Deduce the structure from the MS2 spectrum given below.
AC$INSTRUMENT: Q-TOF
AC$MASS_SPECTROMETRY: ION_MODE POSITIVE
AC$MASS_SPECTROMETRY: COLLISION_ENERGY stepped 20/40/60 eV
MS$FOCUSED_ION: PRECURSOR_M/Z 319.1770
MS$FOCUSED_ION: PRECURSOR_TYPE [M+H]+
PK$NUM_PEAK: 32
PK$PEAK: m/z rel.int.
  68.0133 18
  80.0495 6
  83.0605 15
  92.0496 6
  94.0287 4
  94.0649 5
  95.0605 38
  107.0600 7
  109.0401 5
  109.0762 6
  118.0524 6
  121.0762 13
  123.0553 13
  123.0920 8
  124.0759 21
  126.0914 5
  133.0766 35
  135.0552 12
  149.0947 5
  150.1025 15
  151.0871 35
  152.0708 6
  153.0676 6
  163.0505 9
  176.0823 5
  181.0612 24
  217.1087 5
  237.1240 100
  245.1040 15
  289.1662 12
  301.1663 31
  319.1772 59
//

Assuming [M+H]+, subtracting the adduct gives 319.1770 - 1.0073 = 318.1697 Da for the neutral.
Candidate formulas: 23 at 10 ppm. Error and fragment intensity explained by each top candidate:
C9H22N10OS -0.5 ppm, 94%
C16H22N4O3 +1.7 ppm, 98%
C11H23ClN8O +4.4 ppm, 80%
C16H22N4O3 is favoured by the fragmentation data (+1.7 ppm; RDBE 8).
With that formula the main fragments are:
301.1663 C16H21N4O2+, loss of water (H2O)
237.1240 C12H17N2O3+, loss of C4H6N2
181.0612 C8H9N2O3+, loss of C8H14N2
151.0871 C8H11N2O+, loss of C8H12N2O2
133.0766 C8H9N2+, loss of C8H14N2O3
124.0759 C7H10NO+, loss of C9H13N3O2
95.0605 C5H7N2+, loss of C11H16N2O3
83.0605 C4H7N2+, loss of C12H16N2O3
68.0133 C3H2NO+, loss of C13H21N3O2
Proposed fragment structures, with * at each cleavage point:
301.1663 *CCC(NC(=O)c1cc(C(C)CC)no1)C(*)c1cnn(C)c1
237.1240 *C1OCCC1NC(=O)c1cc(C(C)CC)no1
181.0612 *c1cc(C(=O)NC2CCOC2*)on1
151.0871 *C1CCOC1c1cnn(C)c1
Best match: 3-(butan-2-yl)-N-[(2R,3S)-2-(1-methyl-1H-pyrazol-4-yl)oxolan-3-yl]-1,2-oxazole-5-carboxamide (C16H22N4O3), SMILES CCC(C)c1cc(C(=O)NC2CCOC2c2cnn(C)c2)on1
Stereochemistry: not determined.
